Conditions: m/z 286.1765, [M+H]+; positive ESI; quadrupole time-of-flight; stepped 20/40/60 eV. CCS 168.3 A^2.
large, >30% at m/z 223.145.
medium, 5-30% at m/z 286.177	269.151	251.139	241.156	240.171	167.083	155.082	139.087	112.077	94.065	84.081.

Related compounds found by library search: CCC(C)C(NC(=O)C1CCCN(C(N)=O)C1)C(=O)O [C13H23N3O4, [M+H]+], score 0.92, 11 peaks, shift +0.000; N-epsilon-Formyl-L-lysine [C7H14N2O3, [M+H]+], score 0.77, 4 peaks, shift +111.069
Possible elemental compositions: C13H23N3O4 (+1.3 ppm), C16H22F3N (-4.2 ppm), C8H24ClN7O2 (+4.3 ppm), C11H20FN7O (-7.4 ppm), C13H23F4NO (-8.3 ppm); 13 CHNOPSFCl formulas within 10 ppm
Elemental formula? C13H23N3O4
Exercise: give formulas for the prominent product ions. 269.151 C13H21N2O4+, 251.139 C13H19N2O3+, 241.156 C12H21N2O3+, 240.171 C12H22N3O2+, 223.145 C12H19N2O2+, 155.082 C7H11N2O2+, 112.077 C6H10NO+, 84.081 C5H10N+
What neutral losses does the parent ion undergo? H3N (ammonia) to 269.151, CH3NO (formamide (or NH3 + CO)) to 241.156, CH2O2 (formic acid (or H2O + CO)) to 240.171
Signature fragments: 84.081 = tetrahydropyridinium (piperidine type)
Suggested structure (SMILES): O=C(O)C(CC(C)C)NC(=O)C1CCCN(C(N)=O)C1
